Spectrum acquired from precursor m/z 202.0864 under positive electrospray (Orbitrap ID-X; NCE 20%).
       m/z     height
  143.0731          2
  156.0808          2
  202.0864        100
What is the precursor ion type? [M+H]+. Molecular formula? C12H11NO2. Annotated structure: O=C(O)CCc1ccnc2ccccc12. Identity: 4-quinolinepropanoic acid.
